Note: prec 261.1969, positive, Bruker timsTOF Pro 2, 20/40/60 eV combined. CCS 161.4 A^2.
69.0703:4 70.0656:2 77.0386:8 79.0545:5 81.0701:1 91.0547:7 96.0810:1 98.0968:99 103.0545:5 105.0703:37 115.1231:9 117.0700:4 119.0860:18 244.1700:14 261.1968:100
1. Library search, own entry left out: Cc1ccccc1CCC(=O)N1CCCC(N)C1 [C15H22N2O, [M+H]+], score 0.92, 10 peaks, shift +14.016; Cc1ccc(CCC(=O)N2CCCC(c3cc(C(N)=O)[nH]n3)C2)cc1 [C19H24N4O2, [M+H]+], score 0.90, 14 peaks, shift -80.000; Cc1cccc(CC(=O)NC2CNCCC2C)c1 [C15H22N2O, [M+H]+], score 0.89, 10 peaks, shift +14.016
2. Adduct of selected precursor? [M+H]+
3. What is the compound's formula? C16H24N2O
4. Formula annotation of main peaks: 244.1700 C16H22NO+, 119.0860 C9H11+, 115.1231 C6H15N2+, 105.0703 C8H9+, 98.0968 C6H12N+
5. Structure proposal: Cc1ccccc1CCC(=O)NC1CNCCC1C
